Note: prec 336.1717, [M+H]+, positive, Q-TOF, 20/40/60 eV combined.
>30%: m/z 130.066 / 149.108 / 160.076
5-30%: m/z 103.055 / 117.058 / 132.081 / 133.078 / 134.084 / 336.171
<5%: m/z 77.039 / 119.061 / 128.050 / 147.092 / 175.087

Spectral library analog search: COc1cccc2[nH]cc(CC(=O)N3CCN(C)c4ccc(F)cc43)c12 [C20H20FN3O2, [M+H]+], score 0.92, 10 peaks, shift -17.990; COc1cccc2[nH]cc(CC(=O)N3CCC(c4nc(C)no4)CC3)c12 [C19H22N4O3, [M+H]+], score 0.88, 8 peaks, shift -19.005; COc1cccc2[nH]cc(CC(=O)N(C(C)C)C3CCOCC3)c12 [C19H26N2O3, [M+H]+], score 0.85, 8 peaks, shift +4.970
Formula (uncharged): C20H21N3O2
Report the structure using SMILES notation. COc1cccc2[nH]cc(CC(=O)N3CCN(C)c4ccccc43)c12
